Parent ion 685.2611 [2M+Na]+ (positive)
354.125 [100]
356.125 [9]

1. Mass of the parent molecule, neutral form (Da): 331.1354
2. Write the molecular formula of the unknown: C17H21N3O2S
3. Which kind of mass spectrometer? Bruker timsTOF Pro 2
4. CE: stepped 20/40/60 eV
5. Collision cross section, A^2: 285.2
